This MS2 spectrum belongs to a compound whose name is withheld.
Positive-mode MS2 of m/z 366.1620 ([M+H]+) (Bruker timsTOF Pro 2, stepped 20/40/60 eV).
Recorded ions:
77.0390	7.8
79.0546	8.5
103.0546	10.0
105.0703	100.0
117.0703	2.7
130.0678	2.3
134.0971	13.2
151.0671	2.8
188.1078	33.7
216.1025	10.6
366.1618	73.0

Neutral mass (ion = [M+H]+): 366.1620 - 1.0073 = 365.1547 Da.
Formula: C21H20FN3O2, +2.1 ppm, RDBE 13 (one of 73 candidates at 10 ppm).
Product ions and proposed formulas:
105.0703 C8H9+, loss of C13H12FN3O2
103.0546 C8H7+, loss of C13H14FN3O2
79.0546 C6H7+, loss of C15H14FN3O2
77.0390 C6H5+, loss of C15H16FN3O2; phenyl
ID: Cc1ccc(-c2noc(C3CC(=O)N(CCc4ccccc4)C3)n2)cc1F  FORMULA: C21H20FN3O2
